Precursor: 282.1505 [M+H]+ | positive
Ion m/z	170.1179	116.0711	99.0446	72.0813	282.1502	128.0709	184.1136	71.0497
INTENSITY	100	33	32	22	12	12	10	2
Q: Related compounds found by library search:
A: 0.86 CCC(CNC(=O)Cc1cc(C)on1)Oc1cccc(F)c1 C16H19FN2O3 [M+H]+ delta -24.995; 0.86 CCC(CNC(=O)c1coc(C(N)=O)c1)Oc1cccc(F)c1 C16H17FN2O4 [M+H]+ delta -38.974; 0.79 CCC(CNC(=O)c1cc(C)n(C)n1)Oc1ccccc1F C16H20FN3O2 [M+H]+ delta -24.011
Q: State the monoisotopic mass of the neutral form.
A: 281.1427
Q: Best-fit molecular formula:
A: C15H20FNO3
Q: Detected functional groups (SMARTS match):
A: amide; benzene ring; aryl fluoride
Q: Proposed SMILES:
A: CCC(CNC(=O)C1CCOC1)Oc1ccccc1F
Q: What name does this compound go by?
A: N-[2-(2-fluorophenoxy)butyl]oxolane-3-carboxamide
Q: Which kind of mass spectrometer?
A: Bruker timsTOF Pro 2
Q: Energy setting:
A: 20 eV
Q: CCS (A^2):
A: 164.1
